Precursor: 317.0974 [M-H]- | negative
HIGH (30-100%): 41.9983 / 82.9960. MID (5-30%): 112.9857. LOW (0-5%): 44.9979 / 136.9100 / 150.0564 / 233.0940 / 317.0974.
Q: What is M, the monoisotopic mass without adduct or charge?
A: 318.1038
Q: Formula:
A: C16H18N2O3S
Q: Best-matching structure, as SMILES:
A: COc1c(C)cccc1C(=O)NCCNC(=O)c1cccs1
Q: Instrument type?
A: Orbitrap ID-X
Q: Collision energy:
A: 30% (normalized)
